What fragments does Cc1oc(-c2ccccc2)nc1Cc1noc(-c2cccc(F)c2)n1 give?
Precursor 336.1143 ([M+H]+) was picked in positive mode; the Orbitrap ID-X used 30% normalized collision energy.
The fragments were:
30-100%: m/z 123.0239	172.0756	336.1139
5-30%: m/z 105.0333	215.0816
0-5%: m/z 104.0494	197.0707
